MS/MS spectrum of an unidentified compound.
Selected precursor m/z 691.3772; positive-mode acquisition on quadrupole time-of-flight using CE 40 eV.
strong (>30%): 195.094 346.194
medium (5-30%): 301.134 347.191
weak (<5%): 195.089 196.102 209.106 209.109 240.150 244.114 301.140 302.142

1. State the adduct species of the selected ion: [2M+H]+
2. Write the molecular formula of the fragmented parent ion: C38H49F2N6O4+
3. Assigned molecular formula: C19H24FN3O2
4. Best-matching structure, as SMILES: CN(C)Cc1ccc(CNC(=O)N(C)Cc2ccc(O)cc2)cc1F
5. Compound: 3-({4-[(dimethylamino)methyl]-3-fluorophenyl}methyl)-1-[(4-hydroxyphenyl)methyl]-1-methylurea
